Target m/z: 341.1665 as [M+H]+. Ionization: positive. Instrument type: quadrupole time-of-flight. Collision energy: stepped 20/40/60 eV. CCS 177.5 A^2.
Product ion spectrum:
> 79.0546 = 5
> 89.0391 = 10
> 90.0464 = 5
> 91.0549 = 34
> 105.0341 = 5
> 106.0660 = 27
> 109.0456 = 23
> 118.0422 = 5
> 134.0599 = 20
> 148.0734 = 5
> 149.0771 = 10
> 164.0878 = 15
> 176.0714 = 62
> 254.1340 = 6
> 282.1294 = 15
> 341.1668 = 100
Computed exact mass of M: 340.1587
Assign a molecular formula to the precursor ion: C20H22FN2O2+
Assign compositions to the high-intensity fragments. 282.1294 C18H17FNO+, 254.1340 C17H17FN+, 176.0714 C10H10NO2+, 164.0878 C10H11FN+, 149.0771 C10H10F+, 134.0599 C8H8NO+, 109.0456 C7H6F+, 89.0391 C7H5+
Give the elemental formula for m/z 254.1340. C17H17FN+
Neutral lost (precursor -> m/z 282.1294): C2H5NO
Hallmark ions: 109.0456 = fluorobenzyl
MolecularFormula: C20H21FN2O2
How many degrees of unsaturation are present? 11
Q: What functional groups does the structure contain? amide; benzene ring; pyrrolidine; aryl fluoride
Annotated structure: CC(=O)NCc1ccc(C(=O)N2CCCC2c2cccc(F)c2)cc1
Common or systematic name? N-({4-[2-(3-fluorophenyl)pyrrolidine-1-carbonyl]phenyl}methyl)acetamide
